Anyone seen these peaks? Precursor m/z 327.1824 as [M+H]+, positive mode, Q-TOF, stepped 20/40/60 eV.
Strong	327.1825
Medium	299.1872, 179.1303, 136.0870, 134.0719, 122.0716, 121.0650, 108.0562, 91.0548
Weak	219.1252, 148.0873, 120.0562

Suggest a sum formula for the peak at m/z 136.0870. C7H10N3+. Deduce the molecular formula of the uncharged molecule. C18H22N4O2. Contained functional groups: amide; aniline nitrogen; benzene ring. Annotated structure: Cc1cccc(OCC(=O)N2CCCN(c3cccnn3)CC2)c1. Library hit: 2-(3-methylphenoxy)-1-[4-(pyridazin-3-yl)-1,4-diazepan-1-yl]ethan-1-one.
